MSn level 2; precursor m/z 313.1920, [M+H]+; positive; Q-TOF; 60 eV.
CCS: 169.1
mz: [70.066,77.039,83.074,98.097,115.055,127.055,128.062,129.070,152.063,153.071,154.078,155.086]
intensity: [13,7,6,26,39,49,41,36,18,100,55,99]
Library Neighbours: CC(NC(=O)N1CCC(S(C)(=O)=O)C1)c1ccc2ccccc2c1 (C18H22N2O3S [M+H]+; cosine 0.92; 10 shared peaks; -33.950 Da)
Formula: C19H24N2O2
Fragments: 155.086 C12H11+, 154.078 C12H10+, 153.071 C12H9+, 152.063 C12H8+, 129.070 C10H9+, 128.062 C10H8+, 127.055 C10H7+, 98.097 C6H12N+
Diagnostic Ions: 77.039 = phenyl
Rdbe: 9
Smiles: CN(CC1(CO)CC1)C(=O)NCCc1cccc2ccccc12
Name: 3-{[1-(hydroxymethyl)cyclopropyl]methyl}-3-methyl-1-[2-(naphthalen-1-yl)ethyl]urea
